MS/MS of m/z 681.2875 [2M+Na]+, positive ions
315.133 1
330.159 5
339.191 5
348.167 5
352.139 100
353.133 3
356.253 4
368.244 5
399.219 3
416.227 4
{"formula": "C16H19N5O3", "fragments": "352.139 C16H19N5NaO3+", "instrument": "Bruker timsTOF Pro 2", "collision_energy": "20 eV", "ccs": "255.5"}
